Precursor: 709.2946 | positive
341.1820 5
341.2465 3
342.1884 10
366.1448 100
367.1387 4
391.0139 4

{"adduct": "[2M+Na]+", "formula": "C18H21N3O4", "precursor_ion": "C36H42N6NaO8+", "rdbe": "10", "instrument": "Bruker timsTOF Pro 2", "collision_energy": "stepped 20/40 eV", "ccs": "252.7"}
